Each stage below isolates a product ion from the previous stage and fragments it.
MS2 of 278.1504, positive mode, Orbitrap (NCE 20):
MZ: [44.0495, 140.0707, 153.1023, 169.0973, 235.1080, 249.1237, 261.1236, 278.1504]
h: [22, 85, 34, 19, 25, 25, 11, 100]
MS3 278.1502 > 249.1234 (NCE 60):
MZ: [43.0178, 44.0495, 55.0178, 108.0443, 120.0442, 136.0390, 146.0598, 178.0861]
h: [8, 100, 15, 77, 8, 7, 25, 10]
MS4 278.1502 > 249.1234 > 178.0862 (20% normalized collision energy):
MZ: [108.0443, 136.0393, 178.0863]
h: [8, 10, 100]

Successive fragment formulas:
C14H20N3O3+ -(CH3N)-> C13H17N2O3+ -(C3H5NO)-> C10H12NO2+
ADDUCT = [M+H]+
FORMULA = C14H19N3O3
SMILES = NCCOc1ccc(NC(=O)C2CCC(=O)NC2)cc1
